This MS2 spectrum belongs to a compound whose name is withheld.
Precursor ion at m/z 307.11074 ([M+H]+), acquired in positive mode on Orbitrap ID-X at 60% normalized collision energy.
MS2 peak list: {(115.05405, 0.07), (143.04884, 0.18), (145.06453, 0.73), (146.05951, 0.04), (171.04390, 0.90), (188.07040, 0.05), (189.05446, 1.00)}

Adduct [M+H]+ -> M = 307.11074 - 1.0073 = 306.1035 Da
With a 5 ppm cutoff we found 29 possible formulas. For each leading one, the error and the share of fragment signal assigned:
C15H18N2O3S -1.1 ppm, 100%
C17H19ClO3 +3.9 ppm, 97%
C16H19O4P +4.5 ppm, 97%
m/z 188.07040 -> C11H10NO2+ (from C15H18N2O3S); no match within C17H19ClO3.
Selected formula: C15H18N2O3S (error -1.1 ppm, RDBE 8).
Breaking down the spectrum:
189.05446 C11H9O3+, loss of C4H10N2S
171.04390 C11H7O2+, loss of C4H12N2OS
145.06453 C10H9O+, loss of C5H10N2O2S
143.04884 C10H7O+, loss of C5H12N2O2S
115.05405 C9H7+, loss of C6H12N2O3S
It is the C15H18N2O3S compound drawn as CC(C)OC(=O)C1C2NC(=S)NC1(C)Oc1ccccc12.
